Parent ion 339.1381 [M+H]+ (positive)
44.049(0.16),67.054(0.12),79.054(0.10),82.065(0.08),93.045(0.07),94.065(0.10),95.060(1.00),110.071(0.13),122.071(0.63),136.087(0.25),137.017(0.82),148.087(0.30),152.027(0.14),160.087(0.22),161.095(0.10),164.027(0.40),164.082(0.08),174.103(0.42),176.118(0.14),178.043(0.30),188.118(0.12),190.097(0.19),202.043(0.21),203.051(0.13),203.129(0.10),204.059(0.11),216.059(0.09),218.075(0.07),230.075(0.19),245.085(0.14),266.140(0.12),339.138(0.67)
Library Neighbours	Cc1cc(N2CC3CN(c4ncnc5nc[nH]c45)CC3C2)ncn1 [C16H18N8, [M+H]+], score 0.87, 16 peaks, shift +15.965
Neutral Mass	338.1314
Formula	C17H18N6S
Smiles	Cc1cncnc1N1CC2CN(c3nc4cnccc4s3)CC2C1
Instrument	Orbitrap ID-X
Collision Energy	60% (normalized)
